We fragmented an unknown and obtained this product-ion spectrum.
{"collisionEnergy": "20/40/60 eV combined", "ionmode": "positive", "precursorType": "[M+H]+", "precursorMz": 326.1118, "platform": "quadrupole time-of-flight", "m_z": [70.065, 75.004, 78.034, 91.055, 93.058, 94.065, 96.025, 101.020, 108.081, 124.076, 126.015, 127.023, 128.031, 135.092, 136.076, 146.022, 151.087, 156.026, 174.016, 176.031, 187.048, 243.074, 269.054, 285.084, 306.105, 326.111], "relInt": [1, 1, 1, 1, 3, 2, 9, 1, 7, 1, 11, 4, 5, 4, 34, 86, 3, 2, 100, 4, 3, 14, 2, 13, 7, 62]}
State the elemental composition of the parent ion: C15H15F3N3O2+. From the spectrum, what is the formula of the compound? C15H14F3N3O2. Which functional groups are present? amide, pyridine, pyrrolidine, trifluoromethyl. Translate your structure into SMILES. Cc1cc(C2CCCN2C(=O)c2ccc(C(F)(F)F)nc2)on1.
